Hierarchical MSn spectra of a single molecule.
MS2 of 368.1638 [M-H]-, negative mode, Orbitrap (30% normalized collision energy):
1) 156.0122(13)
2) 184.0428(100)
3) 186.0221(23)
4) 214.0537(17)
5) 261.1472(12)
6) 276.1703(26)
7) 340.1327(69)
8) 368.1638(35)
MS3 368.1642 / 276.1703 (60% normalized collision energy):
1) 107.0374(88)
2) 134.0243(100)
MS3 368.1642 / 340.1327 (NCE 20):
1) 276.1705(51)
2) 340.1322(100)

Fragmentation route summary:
C17H26N3O4S-, minus C2H4O2S gives C15H22N3O2-
C17H26N3O4S-, minus C2H4 gives C15H22N3O4S-
{"formula": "C17H27N3O4S", "smiles": "CCN1CCCC1CNC(=O)c1cc(S(=O)(=O)CC)c(N)cc1OC", "name": "amisulpride"}
